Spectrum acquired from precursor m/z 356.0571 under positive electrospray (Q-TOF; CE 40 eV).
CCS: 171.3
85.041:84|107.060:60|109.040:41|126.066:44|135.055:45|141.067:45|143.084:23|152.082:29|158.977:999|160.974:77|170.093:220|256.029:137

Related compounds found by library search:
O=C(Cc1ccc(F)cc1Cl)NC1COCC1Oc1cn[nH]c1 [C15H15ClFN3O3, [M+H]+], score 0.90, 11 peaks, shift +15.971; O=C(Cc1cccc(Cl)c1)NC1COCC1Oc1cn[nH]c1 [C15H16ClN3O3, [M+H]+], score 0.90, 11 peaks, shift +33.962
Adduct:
[M+H]+
Which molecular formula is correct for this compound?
C15H15Cl2N3O3
Can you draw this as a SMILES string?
O=C(Cc1cccc(Cl)c1Cl)NC1COCC1Oc1cn[nH]c1
What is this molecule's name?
2-(2,3-dichlorophenyl)-N-[(3S,4S)-4-(1H-pyrazol-4-yloxy)oxolan-3-yl]acetamide
